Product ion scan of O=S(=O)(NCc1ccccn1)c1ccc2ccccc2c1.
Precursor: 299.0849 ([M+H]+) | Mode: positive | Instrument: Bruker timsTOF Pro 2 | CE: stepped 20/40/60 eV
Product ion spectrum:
strong (>30%): 127.055 [C10H7+] 299.085 [C16H15N2O2S+]
medium (5-30%): 92.050 [C6H6N+] 107.061 [C6H7N2+] 191.017 [C10H7O2S+] 281.075 [C16H13N2OS+]
weak (<5%): 126.048 [C10H6+] 155.061 171.023 217.089 218.097
CCS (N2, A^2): 169.7
